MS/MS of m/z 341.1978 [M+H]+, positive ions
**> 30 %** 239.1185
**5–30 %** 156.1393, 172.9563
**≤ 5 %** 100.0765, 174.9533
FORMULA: C19H24N4O2
SMILES: CCNC(=O)CNC(=O)c1nc(-c2ccccc2)n2c1CCCCC2
INSTRUMENT: Bruker timsTOF Pro 2
COLLISION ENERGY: 40 eV
CCS: 187.7
